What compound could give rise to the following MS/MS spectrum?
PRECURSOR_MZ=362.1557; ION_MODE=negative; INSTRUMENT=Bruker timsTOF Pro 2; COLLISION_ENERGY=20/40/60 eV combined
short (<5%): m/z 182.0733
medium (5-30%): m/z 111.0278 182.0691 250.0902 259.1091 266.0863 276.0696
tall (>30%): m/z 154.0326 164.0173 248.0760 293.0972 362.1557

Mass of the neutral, [M-H]- basis: 362.1557 + 1.0073 = 363.1630 Da
Considering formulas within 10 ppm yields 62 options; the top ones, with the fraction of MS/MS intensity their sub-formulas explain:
C11H25N9OS2 +1.7 ppm, 83%
C9H27FN7O3PS +3.3 ppm, 79%
C18H25N3O3S +3.6 ppm, 100%
C13H26ClN7OS +6.0 ppm, 99%
Most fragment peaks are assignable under C18H25N3O3S, so it is kept (+3.6 ppm, RDBE 8).
What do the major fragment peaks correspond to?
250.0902 C13H16NO2S-, loss of C5H8N2O
164.0173 C8H6NOS-, loss of C10H18N2O2
154.0326 C7H8NOS-, loss of C11H16N2O2
111.0278 C6H7S-, loss of C12H17N3O3
Fragment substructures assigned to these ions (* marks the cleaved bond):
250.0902 *C(NC(=O)c1cc(C)sc1C)C1CCOCC1
164.0173 *C(*)NC(=O)c1cc(C)sc1C
154.0326 *NC(=O)c1cc(C)sc1C
111.0278 *c1cc(C)sc1C
Annotation: C1COCCC1C(NC(=O)c1cc(C)sc1C)c1nc(C(C)C)no1, C18H25N3O3S
